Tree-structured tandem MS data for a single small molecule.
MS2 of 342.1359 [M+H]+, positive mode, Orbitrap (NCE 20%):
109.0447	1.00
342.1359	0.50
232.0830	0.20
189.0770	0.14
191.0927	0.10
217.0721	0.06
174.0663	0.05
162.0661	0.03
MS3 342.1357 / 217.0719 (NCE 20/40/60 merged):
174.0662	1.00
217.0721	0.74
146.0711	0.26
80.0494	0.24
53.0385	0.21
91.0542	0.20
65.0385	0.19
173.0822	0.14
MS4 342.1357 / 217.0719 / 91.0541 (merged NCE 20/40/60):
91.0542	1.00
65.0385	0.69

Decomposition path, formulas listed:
C17H17FN5O2+, minus C7H8FN gives C10H9N4O2+, minus C3H2N4O2 gives C7H7+
1. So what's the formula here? C17H16FN5O2
2. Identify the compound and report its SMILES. O=C(NCc1ccc(F)cc1)N1CCc2nc3cc[nH]n3c(=O)c2C1
